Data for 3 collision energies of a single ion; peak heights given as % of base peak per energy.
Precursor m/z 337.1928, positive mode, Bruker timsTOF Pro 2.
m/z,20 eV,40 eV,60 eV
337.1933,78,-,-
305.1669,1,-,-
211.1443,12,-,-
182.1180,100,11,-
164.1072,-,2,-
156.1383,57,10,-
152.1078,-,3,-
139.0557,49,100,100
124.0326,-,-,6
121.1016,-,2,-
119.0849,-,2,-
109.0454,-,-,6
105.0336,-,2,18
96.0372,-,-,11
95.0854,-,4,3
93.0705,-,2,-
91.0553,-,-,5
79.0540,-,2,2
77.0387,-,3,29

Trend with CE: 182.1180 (C10H16NO2+) dominant early, 139.0557 (C8H8FO+) dominant late.
{"adduct": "[M+H]+", "fragments": "211.1443 C11H19N2O2+, 182.1180 C10H16NO2+, 156.1383 C9H18NO+, 139.0557 C8H8FO+, 105.0336 C7H5O+, 96.0372 C6H5F+, 77.0387 C6H5+", "formula": "C18H25FN2O3", "name": "N-[(3-fluoro-4-methoxyphenyl)methyl]-3-(oxan-4-yl)pyrrolidine-1-carboxamide", "smiles": "COc1ccc(CNC(=O)N2CCC(C3CCOCC3)C2)cc1F"}
